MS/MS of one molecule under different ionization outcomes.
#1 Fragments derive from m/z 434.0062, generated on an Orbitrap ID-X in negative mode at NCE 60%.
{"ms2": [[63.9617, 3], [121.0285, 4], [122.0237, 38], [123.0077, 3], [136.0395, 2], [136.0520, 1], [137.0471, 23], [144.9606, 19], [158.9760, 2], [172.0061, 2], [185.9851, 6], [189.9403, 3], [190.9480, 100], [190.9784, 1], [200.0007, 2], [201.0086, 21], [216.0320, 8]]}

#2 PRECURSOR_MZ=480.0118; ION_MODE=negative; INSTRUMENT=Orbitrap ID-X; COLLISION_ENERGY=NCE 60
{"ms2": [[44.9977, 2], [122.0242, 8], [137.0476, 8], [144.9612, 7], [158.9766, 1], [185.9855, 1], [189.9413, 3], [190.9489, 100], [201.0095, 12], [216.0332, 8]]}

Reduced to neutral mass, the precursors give 435.0135 from 434.0062 as [M-H]-; 435.0136 from 480.0118 as [M+HCOO]-.
Predicted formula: C17H19Cl2NO4S2. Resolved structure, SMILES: S(=O)(=O)(NCCSCc1ccc(Cl)cc1Cl)c1ccc(OC)c(OC)c1.
